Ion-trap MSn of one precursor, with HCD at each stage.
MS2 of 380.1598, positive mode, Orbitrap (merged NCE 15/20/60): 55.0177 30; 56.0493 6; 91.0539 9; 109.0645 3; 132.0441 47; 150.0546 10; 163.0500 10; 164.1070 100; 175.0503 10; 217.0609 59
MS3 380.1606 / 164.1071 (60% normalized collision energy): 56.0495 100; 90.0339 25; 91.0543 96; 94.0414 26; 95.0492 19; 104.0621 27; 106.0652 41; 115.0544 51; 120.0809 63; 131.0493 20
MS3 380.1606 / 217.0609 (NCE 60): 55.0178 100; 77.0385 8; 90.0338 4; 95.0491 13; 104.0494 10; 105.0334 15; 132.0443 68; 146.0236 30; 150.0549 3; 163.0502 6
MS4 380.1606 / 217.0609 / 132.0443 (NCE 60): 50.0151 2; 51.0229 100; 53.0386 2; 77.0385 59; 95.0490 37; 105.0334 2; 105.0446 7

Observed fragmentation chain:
C21H22N3O4+, minus C11H8N2O3 gives C10H14NO+
C21H22N3O4+, minus C10H13NO gives C11H9N2O3+, minus C3H3NO2 gives C8H6NO+
Adduct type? [M+H]+. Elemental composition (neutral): C21H21N3O4. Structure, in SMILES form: COc1cccc(C2(NC(=O)CCn3c(=O)[nH]c(=O)c4ccccc43)CC2)c1.
